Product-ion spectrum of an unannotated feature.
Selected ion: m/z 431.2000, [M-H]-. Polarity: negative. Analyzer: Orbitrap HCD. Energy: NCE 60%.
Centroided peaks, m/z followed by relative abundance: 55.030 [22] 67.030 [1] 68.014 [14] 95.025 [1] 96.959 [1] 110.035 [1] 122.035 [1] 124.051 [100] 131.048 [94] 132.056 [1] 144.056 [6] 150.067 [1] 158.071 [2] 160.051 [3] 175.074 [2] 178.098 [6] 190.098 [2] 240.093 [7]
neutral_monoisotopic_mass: 432.2074. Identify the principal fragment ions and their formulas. 240.093 C14H11FN3-; 160.051 C8H6N3O-. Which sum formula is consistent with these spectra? C24H25FN6O. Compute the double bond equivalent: 15. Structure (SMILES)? CN(c1nccc(=O)[nH]1)C1CCN(c2nc3ccccc3n2Cc2ccc(F)cc2)CC1. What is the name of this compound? Mizolastine.
